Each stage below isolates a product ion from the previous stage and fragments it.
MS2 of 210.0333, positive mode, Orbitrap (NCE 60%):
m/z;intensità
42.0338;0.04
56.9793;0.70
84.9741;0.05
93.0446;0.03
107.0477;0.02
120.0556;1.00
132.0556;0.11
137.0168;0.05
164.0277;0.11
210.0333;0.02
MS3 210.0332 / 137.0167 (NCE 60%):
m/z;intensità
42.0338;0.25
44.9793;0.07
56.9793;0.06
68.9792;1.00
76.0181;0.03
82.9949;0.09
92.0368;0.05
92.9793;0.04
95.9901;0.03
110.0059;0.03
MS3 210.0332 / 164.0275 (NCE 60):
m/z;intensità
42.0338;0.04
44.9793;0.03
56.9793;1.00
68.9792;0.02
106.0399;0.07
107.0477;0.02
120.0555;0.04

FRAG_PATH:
C8H8N3O2S+, minus CH2O2 gives C7H6N3S+
ADDUCT: [M+H]+
FORMULA: C8H7N3O2S
SMILES: s1cc(C(=O)O)nc1-c1cnn(C)c1
